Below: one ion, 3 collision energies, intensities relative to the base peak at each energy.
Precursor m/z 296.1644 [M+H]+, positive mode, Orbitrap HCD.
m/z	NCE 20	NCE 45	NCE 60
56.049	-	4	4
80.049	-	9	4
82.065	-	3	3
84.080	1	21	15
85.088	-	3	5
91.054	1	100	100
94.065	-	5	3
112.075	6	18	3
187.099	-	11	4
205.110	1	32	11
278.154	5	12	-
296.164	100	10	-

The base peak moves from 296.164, C19H22NO2+, at the lowest energy to 91.054, C7H7+, at the highest.
1. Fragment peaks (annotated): 278.154 C19H20NO+, 205.110 C12H15NO2+, 187.099 C12H13NO+, 112.075 C6H10NO+, 91.054 C7H7+, 84.080 C5H10N+
2. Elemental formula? C19H21NO2
3. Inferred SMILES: c1cccc(COc2ccc(C(=O)C3CCNCC3)cc2)c1
